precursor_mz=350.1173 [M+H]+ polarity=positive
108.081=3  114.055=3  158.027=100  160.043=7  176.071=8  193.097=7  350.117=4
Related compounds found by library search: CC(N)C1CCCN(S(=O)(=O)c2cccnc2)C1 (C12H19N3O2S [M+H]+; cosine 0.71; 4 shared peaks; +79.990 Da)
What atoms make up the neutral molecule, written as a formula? C16H19N3O4S
Main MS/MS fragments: 176.071 C10H10NO2+, 160.043 C6H10NO2S+, 158.027 C6H8NO2S+
Any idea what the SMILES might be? CC1=C(C(=O)O)N2C(=O)C(NC(=O)C(N)C3=CCC=CC3)C2SC1
Common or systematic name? cephradine
MS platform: Orbitrap ID-X
Which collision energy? NCE 15%
